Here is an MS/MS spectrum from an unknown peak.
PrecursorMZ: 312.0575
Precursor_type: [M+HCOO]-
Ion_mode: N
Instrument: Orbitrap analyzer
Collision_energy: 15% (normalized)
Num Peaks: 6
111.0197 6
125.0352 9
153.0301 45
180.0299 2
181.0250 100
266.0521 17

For [M+HCOO]- the neutral molecule weighs 312.0575 - 44.9982 = 267.0593.
Mass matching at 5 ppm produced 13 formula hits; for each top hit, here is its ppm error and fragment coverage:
C5H13F3N3O4P -1.0 ppm, 67%
C10H10FN5OS +1.1 ppm, 99%
C7H11F2N5O2S -3.2 ppm, 100%
C8H12F2N3O3P +3.2 ppm, 100%
C9H9N5O5 -4.0 ppm, 100%
Parsimony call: C9H9N5O5 (-4.0 ppm, RDBE 8) beats C7H11F2N5O2S, which covers the fragments equally but needs more heteroatom kinds.
Annotated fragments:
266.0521 C9H8N5O5-, loss of formic acid from the adduct (CH2O2)
181.0250 C7H5N2O4-, loss of C3H5N3O3
153.0301 C6H5N2O3-, loss of C4H5N3O4
125.0352 C5H5N2O2-, loss of C5H5N3O5
111.0197 C4H3N2O2-, loss of C6H7N3O5
Putative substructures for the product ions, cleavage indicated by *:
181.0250 *OC1C(C(*)O)Oc2nc(=O)ccn21
153.0301 *OC1C(*)Oc2nc(=O)ccn21
111.0197 *Oc1nc(=O)ccn1*
Compound: [N-]=[N+]=NC1(CO)OC2C(Oc3nc(=O)ccn32)C1O; Formula: C9H9N5O5
